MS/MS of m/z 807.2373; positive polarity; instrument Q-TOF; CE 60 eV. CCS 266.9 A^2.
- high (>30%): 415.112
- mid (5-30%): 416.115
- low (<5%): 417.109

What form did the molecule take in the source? [2M+Na]+. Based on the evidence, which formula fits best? C19H24N2O3S2.
